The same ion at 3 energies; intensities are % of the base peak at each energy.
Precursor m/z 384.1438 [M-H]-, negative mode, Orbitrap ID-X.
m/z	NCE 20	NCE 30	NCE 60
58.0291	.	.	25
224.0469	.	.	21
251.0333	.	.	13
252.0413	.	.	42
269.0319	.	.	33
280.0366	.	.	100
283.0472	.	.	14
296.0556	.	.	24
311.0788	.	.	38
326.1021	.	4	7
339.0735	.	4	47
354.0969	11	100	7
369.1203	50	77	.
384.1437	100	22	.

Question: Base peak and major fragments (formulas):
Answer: 369.1203 C20H19NO6-; 354.0969 C19H16NO6-; 339.0735 C18H13NO6-; 311.0788 C17H13NO5-; 252.0413 C15H8O4-; 251.0333 C15H7O4-; 224.0469 C14H8O3-; 58.0291 C2H4NO-
Question: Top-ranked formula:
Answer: C21H23NO6
Question: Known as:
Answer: 3-Desmethylcolchicine
Question: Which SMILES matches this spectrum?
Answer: COc1c(O)cc2c(c1OC)-c1ccc(OC)c(=O)cc1C(NC(C)=O)CC2
